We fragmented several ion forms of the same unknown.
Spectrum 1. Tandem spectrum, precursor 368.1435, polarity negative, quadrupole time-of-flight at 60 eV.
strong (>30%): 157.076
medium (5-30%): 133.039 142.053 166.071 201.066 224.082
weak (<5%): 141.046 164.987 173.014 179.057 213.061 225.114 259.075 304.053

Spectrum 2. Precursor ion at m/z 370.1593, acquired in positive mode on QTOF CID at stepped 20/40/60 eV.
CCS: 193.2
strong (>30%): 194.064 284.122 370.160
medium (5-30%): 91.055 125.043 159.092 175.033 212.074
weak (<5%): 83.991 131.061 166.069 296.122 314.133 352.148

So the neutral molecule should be 369.1508 from 368.1435 as [M-H]-; 369.1520 from 370.1593 as [M+H]+.
FORMULA	C20H23N3O2S
FRAGMENTS	from the [M+H]+ precursor, 352.148 C20H22N3OS+; 284.122 C16H18N3S+; 194.064 C10H12NOS+; 175.033 C9H7N2S+; 159.092 C10H11N2+
SMILES	CC1CN(C(=O)c2csc(C3CCCCC3)n2)c2ccccc2NC1=O
